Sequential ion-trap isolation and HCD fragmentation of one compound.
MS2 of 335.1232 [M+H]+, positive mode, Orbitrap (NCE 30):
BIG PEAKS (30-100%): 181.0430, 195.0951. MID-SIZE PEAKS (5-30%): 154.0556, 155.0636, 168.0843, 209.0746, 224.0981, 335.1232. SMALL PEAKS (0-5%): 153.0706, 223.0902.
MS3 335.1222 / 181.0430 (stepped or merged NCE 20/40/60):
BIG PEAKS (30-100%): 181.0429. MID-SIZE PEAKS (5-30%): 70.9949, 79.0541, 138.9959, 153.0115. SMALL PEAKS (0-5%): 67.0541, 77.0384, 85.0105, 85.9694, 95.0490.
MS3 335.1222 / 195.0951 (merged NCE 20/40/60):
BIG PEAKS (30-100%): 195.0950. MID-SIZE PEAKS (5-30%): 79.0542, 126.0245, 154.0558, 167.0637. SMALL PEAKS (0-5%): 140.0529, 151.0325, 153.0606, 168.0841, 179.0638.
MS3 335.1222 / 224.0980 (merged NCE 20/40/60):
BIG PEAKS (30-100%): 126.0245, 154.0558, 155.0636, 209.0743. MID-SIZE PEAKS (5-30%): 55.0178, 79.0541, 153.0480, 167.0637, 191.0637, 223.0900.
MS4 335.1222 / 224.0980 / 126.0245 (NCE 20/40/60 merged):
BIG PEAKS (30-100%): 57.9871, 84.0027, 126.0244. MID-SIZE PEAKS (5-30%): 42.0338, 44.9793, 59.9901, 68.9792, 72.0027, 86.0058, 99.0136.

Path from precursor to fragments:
C17H20FN2O2S+, minus C9H11FO gives C8H9N2OS+
C17H20FN2O2S+, minus C7H5FO2 gives C10H15N2S+
C17H20FN2O2S+, minus C6H4FO gives C11H16N2OS+, minus C6H10O gives C5H6N2S+
{"formula": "C17H19FN2O2S", "smiles": "CCC(Oc1ccc(F)cc1)C(=O)Nc1nc2c(s1)CCCC2"}
